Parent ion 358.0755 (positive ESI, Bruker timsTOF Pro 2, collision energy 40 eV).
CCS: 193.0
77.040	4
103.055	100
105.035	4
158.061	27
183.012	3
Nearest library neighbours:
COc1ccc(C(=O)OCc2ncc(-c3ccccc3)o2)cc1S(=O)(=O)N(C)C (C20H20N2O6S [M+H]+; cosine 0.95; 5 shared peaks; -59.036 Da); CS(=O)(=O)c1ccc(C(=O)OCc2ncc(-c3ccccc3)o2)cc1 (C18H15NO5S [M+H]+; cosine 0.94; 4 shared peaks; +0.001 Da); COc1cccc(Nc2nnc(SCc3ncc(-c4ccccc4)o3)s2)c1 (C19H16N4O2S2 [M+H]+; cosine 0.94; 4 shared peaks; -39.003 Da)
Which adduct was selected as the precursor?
[M+H]+
Empirical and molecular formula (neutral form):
C18H15NO5S
What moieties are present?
ester, sulfone, benzene ring
SMILES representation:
CS(=O)(=O)c1cccc(C(=O)OCc2ncc(-c3ccccc3)o2)c1
What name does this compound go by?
(5-phenyl-1,3-oxazol-2-yl)methyl 3-methanesulfonylbenzoate
